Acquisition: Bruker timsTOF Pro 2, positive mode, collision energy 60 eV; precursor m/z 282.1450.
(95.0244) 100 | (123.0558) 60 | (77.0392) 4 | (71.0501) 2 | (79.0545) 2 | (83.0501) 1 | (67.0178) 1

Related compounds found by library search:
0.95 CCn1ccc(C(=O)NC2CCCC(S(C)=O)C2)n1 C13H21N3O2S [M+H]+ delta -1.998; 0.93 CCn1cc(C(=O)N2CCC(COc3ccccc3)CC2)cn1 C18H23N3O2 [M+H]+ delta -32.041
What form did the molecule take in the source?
[M+H]+
Proposed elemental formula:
C13H19N3O4
Annotate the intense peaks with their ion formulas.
123.0558 C6H7N2O+; 95.0244 C4H3N2O+; 77.0392 C6H5+
Putative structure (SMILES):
CCn1ccc(C(=O)NC2(CC(=O)O)CCOCC2)n1
